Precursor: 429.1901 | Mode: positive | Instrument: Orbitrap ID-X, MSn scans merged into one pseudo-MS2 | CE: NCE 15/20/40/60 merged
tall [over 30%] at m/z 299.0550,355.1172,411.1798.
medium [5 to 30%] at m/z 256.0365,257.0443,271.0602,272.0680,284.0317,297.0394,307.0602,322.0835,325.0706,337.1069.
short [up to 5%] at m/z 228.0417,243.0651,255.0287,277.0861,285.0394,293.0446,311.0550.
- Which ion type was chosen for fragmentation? [M+H]+
- Chemical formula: C24H28O7
- What's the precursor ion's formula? C24H29O7+
- Identify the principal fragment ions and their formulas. 411.1798 C24H27O6+; 355.1172 C20H19O6+; 337.1069 C20H17O5+; 299.0550 C16H11O6+; 297.0394 C16H9O6+; 284.0317 C15H8O6+; 271.0602 C15H11O5+; 256.0365 C14H8O5+
- Name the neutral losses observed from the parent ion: H2O (water) to 411.1798
- Structural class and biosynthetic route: Shikimates and Phenylpropanoids / Xanthones
- Write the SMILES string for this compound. COc1c(O)cc2oc3cc(O)c(CCC(C)(C)O)c(O)c3c(=O)c2c1CC=C(C)C
- Which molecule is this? Cratoxylone
- Producer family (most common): Clusiaceae
